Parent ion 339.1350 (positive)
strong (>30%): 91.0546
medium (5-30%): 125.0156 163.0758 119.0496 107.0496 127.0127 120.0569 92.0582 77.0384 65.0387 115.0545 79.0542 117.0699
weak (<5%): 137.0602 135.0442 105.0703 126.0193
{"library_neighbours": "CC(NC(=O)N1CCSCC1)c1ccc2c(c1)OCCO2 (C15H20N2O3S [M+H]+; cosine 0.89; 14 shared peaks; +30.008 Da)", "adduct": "[M+H]+", "candidate_formulas": "C11H22F4N2O3S (-3.0 ppm), C19H18N2O4 (+3.2 ppm), C10H23N6O3PS (-3.8 ppm), C14H16F2N6O2 (-7.6 ppm), C16H20ClFN4O (-9.6 ppm); 68 CHNOPSFCl formulas within 10 ppm", "formula": "C19H18N2O4", "diagnostic_ions": "107.0496 = hydroxybenzyl, 91.0546 = benzyl/tropylium, 77.0384 = phenyl", "smiles": "N#Cc1ccccc1OCC(=O)NCCc1ccc2c(c1)OCCO2", "name": "2-(2-cyanophenoxy)-N-[2-(2,3-dihydro-1,4-benzodioxin-6-yl)ethyl]acetamide", "instrument": "Bruker timsTOF Pro 2", "collision_energy": "60 eV", "ccs": "177.4"}
